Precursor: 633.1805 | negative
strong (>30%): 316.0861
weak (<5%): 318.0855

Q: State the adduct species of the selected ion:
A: [2M-H]-
Q: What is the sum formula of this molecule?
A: C13H19NO6S
Q: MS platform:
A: Bruker timsTOF Pro 2
Q: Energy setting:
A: 20 eV
Q: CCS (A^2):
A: 239.1
